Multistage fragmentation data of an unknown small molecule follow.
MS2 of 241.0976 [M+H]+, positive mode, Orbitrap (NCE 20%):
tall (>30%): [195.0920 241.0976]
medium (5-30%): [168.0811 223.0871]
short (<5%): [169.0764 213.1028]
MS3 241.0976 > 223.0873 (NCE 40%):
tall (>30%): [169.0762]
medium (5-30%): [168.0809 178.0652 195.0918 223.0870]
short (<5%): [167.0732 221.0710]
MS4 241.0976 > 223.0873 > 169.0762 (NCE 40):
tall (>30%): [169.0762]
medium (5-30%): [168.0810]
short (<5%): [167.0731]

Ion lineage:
C14H13N2O2+ -(H2O)-> C14H11N2O+ -(C3H2O)-> C11H9N2+
{"formula": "C14H12N2O2", "smiles": "O=C(O)c1cccc(C=Cc2ccc(N)cc2)n1"}
